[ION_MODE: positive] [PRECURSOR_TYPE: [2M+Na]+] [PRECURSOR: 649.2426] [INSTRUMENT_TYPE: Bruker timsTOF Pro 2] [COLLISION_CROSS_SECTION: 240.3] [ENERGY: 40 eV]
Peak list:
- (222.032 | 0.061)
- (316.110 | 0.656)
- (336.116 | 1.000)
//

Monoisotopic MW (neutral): 313.1260. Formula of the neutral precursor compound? C14H20FN3O2S. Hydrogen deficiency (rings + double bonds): 6.
